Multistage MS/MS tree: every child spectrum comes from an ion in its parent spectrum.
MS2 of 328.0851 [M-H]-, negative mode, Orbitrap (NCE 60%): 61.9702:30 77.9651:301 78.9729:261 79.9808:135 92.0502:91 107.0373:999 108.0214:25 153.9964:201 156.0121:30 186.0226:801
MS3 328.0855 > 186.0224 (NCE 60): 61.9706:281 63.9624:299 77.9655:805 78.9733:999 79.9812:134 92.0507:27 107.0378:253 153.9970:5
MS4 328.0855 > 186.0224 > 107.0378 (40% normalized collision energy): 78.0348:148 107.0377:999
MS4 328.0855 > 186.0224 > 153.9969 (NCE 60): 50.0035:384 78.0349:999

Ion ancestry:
C14H18NO6S- -(C7H10O3)-> C7H8NO3S- -(CH3O2S)-> C6H5NO-
C14H18NO6S- -(C7H10O3)-> C7H8NO3S- -(CH4O)-> C6H4NO2S-
1. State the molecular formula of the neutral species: C14H19NO6S
2. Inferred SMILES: COc1ccccc1S(=O)(=O)NCC1(C(=O)O)CCOCC1
